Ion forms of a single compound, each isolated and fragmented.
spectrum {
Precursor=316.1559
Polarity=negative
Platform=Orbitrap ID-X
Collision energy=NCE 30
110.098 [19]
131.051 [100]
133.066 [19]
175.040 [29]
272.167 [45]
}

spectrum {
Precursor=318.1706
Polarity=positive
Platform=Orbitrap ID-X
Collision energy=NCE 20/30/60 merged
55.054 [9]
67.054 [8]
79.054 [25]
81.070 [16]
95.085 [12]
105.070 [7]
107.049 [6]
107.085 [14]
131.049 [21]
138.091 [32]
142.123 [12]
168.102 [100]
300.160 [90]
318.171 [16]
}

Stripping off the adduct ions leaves 317.1632 from 316.1559 as [M-H]-, 317.1633 from 318.1706 as [M+H]+.
FORMULA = C18H23NO4
FRAGMENTS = from the [M+H]+ precursor, 300.160 C18H22NO3+, 168.102 C9H14NO2+, 138.091 C8H12NO+, 131.049 C9H7O+, 79.054 C6H7+
SMILES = c1ccccc1C(CC(=O)N1CCC2(CCOCC2)C1)C(=O)O
